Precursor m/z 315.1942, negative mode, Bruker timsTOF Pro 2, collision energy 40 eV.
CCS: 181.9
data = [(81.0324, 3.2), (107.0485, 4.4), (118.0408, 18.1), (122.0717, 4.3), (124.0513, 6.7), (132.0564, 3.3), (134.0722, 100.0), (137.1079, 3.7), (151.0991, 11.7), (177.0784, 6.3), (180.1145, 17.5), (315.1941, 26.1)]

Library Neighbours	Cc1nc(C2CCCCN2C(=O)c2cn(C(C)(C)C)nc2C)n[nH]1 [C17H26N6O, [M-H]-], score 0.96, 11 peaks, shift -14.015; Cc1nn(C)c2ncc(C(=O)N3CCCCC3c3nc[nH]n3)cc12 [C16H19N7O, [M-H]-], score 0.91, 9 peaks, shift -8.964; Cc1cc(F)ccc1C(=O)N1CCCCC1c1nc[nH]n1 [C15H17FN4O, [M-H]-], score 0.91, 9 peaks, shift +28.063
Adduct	[M-H]-
Formula	C16H24N6O
Smiles	Cc1nn(C(C)(C)C)cc1C(=O)N1CCCCC1c1nc[nH]n1
Name	1-(1-tert-butyl-3-methyl-1H-pyrazole-4-carbonyl)-2-(1H-1,2,4-triazol-3-yl)piperidine
